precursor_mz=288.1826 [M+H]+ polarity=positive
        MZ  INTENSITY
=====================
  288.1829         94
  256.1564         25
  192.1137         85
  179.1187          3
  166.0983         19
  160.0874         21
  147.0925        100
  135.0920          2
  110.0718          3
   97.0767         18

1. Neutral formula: C15H21N5O
2. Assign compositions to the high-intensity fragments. 256.1564 C14H18N5+, 192.1137 C10H14N3O+, 166.0983 C8H12N3O+, 160.0874 C9H10N3+, 147.0925 C9H11N2+, 97.0767 C5H9N2+
3. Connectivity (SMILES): COC1CC(c2nc(C)c(C)[nH]2)N(c2nccc(C)n2)C1
4. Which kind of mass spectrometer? Bruker timsTOF Pro 2
5. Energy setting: 20 eV
6. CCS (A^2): 166.6
